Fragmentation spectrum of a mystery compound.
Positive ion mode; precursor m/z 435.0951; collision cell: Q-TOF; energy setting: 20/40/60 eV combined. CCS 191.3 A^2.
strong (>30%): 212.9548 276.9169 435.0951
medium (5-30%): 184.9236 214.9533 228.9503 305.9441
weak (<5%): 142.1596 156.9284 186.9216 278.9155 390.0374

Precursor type [M+H]+; M(neutral) = 435.0951 - 1.0073 = 434.0878 Da.
Allowing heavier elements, C17H27BrN2O4S fits at +0.8 ppm (RDBE 5).
The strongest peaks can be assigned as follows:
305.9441 C9H9BrNO4S+, loss of C8H19N
276.9169 C8H6BrO4S+, loss of C9H22N2
212.9548 C8H6BrO2+, loss of C9H22N2O2S
184.9236 C6H2BrO2+, loss of C11H26N2O2S
Which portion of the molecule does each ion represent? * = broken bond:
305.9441 *CNS(=O)(=O)c1cc2c(cc1Br)OCCO2
276.9169 *S(=O)(=O)c1cc2c(cc1Br)OCCO2
212.9548 *c1cc2c(cc1Br)OCCO2
Hit: 7-bromo-N-[2-(dimethylamino)-3-ethylpentyl]-2,3-dihydro-1,4-benzodioxine-6-sulfonamide, C17H27BrN2O4S, CCC(CC)C(CNS(=O)(=O)c1cc2c(cc1Br)OCCO2)N(C)C
